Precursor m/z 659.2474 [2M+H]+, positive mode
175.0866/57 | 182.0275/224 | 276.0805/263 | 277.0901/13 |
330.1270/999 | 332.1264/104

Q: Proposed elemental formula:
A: C17H19N3O2S
Q: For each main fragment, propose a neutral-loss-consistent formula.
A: 330.1270 C17H20N3O2S+, 182.0275 C8H8NO2S+, 175.0866 C10H11N2O+
Q: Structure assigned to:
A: N-(cyclopropylmethyl)-2-(oxolan-2-yl)-N-(pyridin-3-yl)-1,3-thiazole-4-carboxamide
Q: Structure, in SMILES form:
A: O=C(c1csc(C2CCCO2)n1)N(CC1CC1)c1cccnc1
Q: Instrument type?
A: Bruker timsTOF Pro 2
Q: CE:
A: 20/40/60 eV combined
Q: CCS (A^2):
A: 252.1
